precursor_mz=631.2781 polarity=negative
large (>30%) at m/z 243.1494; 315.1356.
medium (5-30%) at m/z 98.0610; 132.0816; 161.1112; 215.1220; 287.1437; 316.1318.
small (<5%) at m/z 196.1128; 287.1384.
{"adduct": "[2M-H]-", "formula": "C17H20N2O4", "precursor_ion": "C34H39N4O8-", "fragments": "315.1356 C17H19N2O4-; 287.1384 C16H19N2O3-; 243.1494 C15H19N2O-; 196.1128 C14H14N-; 132.0816 C9H10N-; 98.0610 C5H8NO-", "smiles": "O=C(O)C(=O)N1CCN(C(=O)C2(c3ccccc3)CCC2)CC1", "name": "2-oxo-2-[4-(1-phenylcyclobutanecarbonyl)piperazin-1-yl]acetic acid", "instrument": "Bruker timsTOF Pro 2", "collision_energy": "40 eV"}
